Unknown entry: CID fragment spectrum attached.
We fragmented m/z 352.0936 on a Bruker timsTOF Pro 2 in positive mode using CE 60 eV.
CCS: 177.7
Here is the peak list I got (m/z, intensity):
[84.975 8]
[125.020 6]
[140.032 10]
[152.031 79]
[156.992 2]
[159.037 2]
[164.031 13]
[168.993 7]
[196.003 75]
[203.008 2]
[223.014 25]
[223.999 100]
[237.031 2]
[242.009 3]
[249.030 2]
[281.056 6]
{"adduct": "[M+H]+", "formula": "C16H15F2N3O2S", "smiles": "CC1C(=O)N(C)CCN1C(=O)c1csc(-c2c(F)cccc2F)n1"}
